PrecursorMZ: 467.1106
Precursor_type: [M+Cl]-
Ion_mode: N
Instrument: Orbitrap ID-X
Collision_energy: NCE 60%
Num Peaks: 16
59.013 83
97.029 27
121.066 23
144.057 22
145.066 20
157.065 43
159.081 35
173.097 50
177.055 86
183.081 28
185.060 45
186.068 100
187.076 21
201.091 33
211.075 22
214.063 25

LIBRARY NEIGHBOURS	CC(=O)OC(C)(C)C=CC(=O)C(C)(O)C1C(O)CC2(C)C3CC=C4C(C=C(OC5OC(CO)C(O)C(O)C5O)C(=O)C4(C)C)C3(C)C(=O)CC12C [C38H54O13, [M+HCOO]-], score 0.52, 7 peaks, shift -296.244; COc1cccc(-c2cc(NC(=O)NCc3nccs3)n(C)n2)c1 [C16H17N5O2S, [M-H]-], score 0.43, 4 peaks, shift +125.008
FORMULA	C22H24O9
FRAGMENTS	201.091 C13H13O2-; 186.068 C12H10O2-; 185.060 C12H9O2-; 177.055 C10H9O3-; 173.097 C12H13O-; 159.081 C11H11O-; 157.065 C11H9O-; 59.013 C2H3O2-
CLASS	Terpene lactones
SMILES	C=C1C(=O)OC2C1C(OC(=O)C(=CC)COC(C)=O)C(O)C(C)=C1C(=O)C3OC3(C)C12
